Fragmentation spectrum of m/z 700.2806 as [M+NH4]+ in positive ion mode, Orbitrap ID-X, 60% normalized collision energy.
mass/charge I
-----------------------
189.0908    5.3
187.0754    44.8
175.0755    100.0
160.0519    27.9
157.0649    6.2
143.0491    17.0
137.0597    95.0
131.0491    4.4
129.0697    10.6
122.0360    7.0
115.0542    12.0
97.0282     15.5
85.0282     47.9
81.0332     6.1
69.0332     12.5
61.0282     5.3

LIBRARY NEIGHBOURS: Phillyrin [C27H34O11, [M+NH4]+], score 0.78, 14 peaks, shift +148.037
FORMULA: C32H42O16
FRAGMENTS: 187.0754 C12H11O2+; 175.0755 C11H11O2+; 160.0519 C10H8O2+; 143.0491 C10H7O+; 137.0597 C8H9O2+; 97.0282 C5H5O2+; 85.0282 C4H5O2+; 69.0332 C4H5O+
NAME: Pinoresinol diglucoside
SMILES: COc1cc(C2OCC3C(c4ccc(OC5OC(CO)C(O)C(O)C5O)c(OC)c4)OCC23)ccc1OC1OC(CO)C(O)C(O)C1O
